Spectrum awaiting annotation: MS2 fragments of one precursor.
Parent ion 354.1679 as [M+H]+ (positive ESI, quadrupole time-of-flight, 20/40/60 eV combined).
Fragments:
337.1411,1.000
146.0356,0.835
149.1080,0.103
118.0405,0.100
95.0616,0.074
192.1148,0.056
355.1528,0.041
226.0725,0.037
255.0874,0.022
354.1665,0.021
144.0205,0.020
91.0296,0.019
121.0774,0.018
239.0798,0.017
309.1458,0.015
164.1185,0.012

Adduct [M+H]+ -> M = 354.1679 - 1.0073 = 353.1606 Da
formula_candidates=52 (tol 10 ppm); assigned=C17H19N7O2; error=+1.7 ppm; rdbe=12
So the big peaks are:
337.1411 C17H17N6O2+, loss of ammonia (H3N)
226.0725 C11H8N5O+, loss of C6H12N2O
192.1148 C10H14N3O+, loss of C7H6N4O
149.1080 C9H13N2+, loss of C8H7N5O2
146.0356 C7H4N3O+, loss of C10H16N4O
118.0405 C6H4N3+, loss of C11H16N4O2
95.0616 C5H7N2+, loss of C12H13N5O2
The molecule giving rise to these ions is Cn1cc(C2CCCCN2C(=O)c2ccnc3c(C(N)=O)cnn23)cn1 (C17H19N7O2).
